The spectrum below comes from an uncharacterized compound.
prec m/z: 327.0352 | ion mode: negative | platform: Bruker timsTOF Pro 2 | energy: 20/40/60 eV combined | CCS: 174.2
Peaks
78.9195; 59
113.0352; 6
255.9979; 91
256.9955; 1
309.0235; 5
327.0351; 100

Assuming [M-H]-, subtracting the adduct gives 327.0352 + 1.0073 = 328.0425 Da for the neutral.
Allowing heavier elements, C13H17BrN2O3 fits at +0.7 ppm (RDBE 6).
Identify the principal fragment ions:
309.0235 C13H14BrN2O2-, loss of water (H2O)
255.9979 C10H11BrNO2-, loss of C3H5NO
113.0352 C4H5N2O2-, loss of C9H11BrO
78.9195 Br-, loss of C13H16N2O3; bromide
These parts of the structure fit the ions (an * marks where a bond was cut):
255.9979 *NC(=O)c1cc(Br)cc(OC(C)C)c1
113.0352 *C(=O)NCCC(N)=O
Formula C13H17BrN2O3 - structure CC(C)Oc1cc(Br)cc(C(=O)NCCC(N)=O)c1.
